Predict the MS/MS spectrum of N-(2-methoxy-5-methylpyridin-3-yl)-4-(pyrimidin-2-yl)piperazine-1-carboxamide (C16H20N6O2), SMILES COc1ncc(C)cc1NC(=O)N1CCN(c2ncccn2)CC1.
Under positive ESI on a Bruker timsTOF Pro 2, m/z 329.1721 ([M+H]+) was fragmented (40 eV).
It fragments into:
major [>30%]: 191.094 165.066 150.043 149.083 148.087 122.072
moderate [5-30%]: 165.114 133.064
